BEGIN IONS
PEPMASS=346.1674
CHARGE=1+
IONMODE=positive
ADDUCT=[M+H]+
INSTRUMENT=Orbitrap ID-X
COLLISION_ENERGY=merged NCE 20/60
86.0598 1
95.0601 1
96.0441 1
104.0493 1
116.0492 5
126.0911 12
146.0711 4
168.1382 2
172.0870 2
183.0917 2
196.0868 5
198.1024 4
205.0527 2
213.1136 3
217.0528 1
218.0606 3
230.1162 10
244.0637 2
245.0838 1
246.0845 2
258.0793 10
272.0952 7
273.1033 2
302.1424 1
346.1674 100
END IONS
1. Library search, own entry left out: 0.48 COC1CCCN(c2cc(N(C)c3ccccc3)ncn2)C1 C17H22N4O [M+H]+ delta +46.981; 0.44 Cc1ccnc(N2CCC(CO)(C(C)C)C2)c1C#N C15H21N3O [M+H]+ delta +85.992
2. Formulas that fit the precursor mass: C19H24ClN3O (-1.9 ppm), C9H24FN7O4S (+1.9 ppm), C20H19N5O (+3.4 ppm), C9H27N7O3S2 (-4.5 ppm); 25 CHNOPSFCl formulas within 5 ppm
3. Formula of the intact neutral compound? C19H24ClN3O
4. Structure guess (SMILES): CCCCc1c(C)nc(-c2ccc(Cl)cc2)nc1N1CCOCC1
